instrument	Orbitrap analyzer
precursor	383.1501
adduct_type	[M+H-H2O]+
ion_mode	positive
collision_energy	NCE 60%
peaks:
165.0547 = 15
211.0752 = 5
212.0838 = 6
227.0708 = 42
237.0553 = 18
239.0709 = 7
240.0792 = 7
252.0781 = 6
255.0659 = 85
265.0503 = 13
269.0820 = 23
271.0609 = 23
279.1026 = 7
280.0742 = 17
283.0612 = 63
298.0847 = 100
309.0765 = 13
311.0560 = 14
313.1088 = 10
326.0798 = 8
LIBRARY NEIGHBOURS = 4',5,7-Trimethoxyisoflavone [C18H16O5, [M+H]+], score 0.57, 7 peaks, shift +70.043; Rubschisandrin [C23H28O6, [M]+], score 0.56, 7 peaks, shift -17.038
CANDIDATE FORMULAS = C23H20N4O3 (-0.4 ppm), C22H24O7 (+3.0 ppm), C18H29ClF3O2P (-3.0 ppm), C21H25N2O4P (-4.5 ppm); 68 CHNOPSFCl formulas within 5 ppm
FORMULA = C22H24O7
PRECURSOR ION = C22H23O6+
CLASS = Phenylpropanoids and polyketides / Tannins
NP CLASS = Shikimates and Phenylpropanoids; Lignans
NAME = Heteroclitin G
SMILES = COC1=C(OC)C(=O)C23C(=C1)CC(C)C2(C)C(O)c1cc2c(c(OC)c13)OCO2
